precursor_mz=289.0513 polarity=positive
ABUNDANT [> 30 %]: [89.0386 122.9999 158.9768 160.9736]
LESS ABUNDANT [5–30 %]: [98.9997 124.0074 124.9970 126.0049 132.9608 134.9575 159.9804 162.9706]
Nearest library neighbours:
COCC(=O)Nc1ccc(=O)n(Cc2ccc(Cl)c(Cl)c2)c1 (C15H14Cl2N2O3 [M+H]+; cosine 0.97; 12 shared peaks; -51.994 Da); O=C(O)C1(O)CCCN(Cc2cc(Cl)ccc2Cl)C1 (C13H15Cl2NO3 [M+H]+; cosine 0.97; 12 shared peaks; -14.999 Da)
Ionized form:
[M+H]+
Monoisotopic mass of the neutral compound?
288.0432
Formula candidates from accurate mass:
C8H15ClFN2O4P (-0.6 ppm), C12H10F2O6 (-1.8 ppm), C12H14Cl2N2O2 (+2.7 ppm), C7H16N2O6S2 (-3.3 ppm), C10H10ClFN4O3 (+5.1 ppm); 55 CHNOPSFCl formulas within 10 ppm
Q: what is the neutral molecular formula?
C12H14Cl2N2O2
Identify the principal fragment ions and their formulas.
158.9768 C7H5Cl2+, 124.0074 C7H5Cl+, 122.9999 C7H4Cl+, 89.0386 C7H5+
Structure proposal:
NC(=O)C1CN(Cc2c(Cl)cccc2Cl)CCO1
Proper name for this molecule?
4-[(2,6-dichlorophenyl)methyl]morpholine-2-carboxamide
MS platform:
Bruker timsTOF Pro 2
CE:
60 eV
CCS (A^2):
158.7
